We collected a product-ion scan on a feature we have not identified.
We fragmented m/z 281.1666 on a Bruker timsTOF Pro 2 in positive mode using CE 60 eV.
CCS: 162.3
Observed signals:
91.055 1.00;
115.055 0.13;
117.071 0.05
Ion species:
[M+H]+
Which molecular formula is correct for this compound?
C15H21FN2O2
Which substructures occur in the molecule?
urea, benzene ring, morpholine
Structural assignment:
O=C(NCCCF)N1CCOC(Cc2ccccc2)C1
